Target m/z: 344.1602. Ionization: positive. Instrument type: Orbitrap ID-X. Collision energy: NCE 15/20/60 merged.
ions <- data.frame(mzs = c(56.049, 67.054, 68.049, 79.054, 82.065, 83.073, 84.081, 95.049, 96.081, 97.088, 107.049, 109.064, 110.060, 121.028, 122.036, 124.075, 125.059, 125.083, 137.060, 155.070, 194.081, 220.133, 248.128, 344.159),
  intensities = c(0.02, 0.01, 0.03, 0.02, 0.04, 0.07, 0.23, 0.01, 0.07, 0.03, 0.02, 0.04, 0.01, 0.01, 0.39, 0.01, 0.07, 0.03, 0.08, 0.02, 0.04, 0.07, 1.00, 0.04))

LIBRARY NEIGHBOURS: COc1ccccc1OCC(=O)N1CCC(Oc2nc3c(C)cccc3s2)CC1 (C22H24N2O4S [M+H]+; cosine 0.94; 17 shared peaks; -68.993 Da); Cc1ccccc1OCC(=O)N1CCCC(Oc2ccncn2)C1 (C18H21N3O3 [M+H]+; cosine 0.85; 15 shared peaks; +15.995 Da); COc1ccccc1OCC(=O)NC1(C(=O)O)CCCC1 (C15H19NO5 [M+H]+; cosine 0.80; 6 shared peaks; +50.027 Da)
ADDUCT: [M+H]+
NEUTRAL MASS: 343.1532
FORMULA: C18H21N3O4
FRAGMENTS: 248.128 C14H18NO3+; 220.133 C13H18NO2+; 194.081 C10H12NO3+; 137.060 C8H9O2+; 125.059 C7H9O2+; 96.081 C6H10N+; 84.081 C5H10N+; 83.073 C5H9N+
DIAGNOSTIC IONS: 84.081 = tetrahydropyridinium (piperidine type)
SMILES: COc1ccccc1OCC(=O)N1CCCC(Oc2ncccn2)C1
